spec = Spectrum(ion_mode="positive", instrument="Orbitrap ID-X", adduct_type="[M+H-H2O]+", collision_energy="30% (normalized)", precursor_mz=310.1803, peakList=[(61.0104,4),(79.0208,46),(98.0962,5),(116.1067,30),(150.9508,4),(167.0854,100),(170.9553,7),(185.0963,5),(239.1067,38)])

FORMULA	C20H25NO3
SMILES	CCN(CC)CCOC(=O)C(O)(c1ccccc1)c1ccccc1
NAME	Benactyzine
